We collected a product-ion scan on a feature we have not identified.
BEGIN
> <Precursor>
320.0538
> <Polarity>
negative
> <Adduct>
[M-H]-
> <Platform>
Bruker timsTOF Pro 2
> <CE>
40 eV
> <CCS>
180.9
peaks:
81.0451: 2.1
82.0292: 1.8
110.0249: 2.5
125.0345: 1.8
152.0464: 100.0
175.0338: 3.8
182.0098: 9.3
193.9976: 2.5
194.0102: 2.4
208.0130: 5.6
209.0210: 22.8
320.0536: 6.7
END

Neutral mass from [M-H]-: 320.0538 + 1.0073 = 321.0611 Da.
formula_candidates=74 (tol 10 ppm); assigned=C14H15N3O2S2; error=+1.6 ppm; rdbe=9
Main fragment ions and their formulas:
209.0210 C9H9N2S2-, loss of C5H5NO2
182.0098 C8H8NS2-, loss of C6H6N2O2
Each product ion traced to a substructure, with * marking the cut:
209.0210 *Nc1nc(-c2ccc(C)s2)c(C)s1
Name: N-[5-methyl-4-(5-methylthiophen-2-yl)-1,3-thiazol-2-yl]-5-oxopyrrolidine-2-carboxamide; Formula: C14H15N3O2S2; SMILES: c1(C)ccc(-c2nc(NC(=O)C3CCC(=O)N3)sc2C)s1
